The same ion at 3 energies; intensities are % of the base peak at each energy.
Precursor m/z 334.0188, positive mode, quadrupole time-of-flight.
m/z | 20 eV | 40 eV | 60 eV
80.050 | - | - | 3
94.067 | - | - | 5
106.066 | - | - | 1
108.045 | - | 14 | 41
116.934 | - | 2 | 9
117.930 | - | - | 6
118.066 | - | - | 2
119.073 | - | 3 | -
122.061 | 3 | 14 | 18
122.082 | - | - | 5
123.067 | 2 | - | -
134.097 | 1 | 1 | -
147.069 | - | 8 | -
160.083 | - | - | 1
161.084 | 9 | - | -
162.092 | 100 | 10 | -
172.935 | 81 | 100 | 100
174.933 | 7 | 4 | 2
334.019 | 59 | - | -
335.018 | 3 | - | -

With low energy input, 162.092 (C10H12NO+) is the prominent product ion; with high energy input, 172.935 (C4H2BrN2O+) is.
1. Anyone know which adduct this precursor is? [M+H]+
2. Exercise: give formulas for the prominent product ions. 172.935 C4H2BrN2O+, 162.092 C10H12NO+, 122.061 C7H8NO+
3. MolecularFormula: C14H12BrN3O2
4. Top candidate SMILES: C#CCOc1ccc(N(C)C(=O)c2[nH]ncc2Br)cc1
5. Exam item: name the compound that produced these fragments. 4-bromo-N-methyl-N-[4-(prop-2-yn-1-yloxy)phenyl]-1H-pyrazole-5-carboxamide
